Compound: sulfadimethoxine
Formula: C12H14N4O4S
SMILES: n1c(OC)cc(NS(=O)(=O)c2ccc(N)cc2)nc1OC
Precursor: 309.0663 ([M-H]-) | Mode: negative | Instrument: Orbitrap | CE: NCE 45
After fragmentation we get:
strong (>30%): 66.009 309.065 [C12H13N4O4S-]
medium (5-30%): 154.061 [C6H8N3O2-] 122.035 [C5H4N3O-] 65.014 195.022 229.072 174.066 215.056 171.022 [C6H7N2O2S-] 131.061 230.080 144.056 199.062 131.037 41.998 188.046 124.015 130.053 92.025 [C4H2N3-]
